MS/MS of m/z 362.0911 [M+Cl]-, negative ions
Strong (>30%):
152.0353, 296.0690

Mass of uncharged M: 327.1219
Empirical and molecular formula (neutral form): C17H17N3O4
Annotated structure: COc1cc(NC(=O)c2n[nH]c3ccccc23)cc(OC)c1OC
Instrument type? Orbitrap ID-X
Energy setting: NCE 60
